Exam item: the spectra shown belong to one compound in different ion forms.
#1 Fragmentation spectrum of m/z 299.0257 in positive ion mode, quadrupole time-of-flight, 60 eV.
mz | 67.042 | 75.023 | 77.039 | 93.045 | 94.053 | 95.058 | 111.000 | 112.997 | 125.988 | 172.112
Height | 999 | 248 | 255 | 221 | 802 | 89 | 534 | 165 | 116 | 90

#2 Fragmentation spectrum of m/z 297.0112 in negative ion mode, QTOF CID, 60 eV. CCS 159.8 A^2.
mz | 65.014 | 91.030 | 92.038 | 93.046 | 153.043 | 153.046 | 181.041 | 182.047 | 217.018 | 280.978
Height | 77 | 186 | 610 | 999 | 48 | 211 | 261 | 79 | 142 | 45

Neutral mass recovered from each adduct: 298.0184 from 299.0257 as [M+H]+, 298.0185 from 297.0112 as [M-H]-.
Which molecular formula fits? C12H11ClN2O3S
Which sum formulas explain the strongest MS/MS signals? from the [M+H]+ precursor, 111.000 C6H4Cl+, 94.053 C5H6N2+, 93.045 C5H5N2+, 77.039 C6H5+, 75.023 C6H3+
SMILES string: COc1ccc(Cl)cc1S(=O)(=O)Nc1ccncc1
Substance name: 5-chloro-2-methoxy-N-(pyridin-4-yl)benzene-1-sulfonamide
